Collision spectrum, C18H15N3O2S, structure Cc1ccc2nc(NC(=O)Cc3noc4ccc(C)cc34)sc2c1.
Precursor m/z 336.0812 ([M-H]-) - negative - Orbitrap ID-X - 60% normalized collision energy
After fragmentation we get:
146.0603 [100]; 162.0246 [71]; 163.0328 [54].
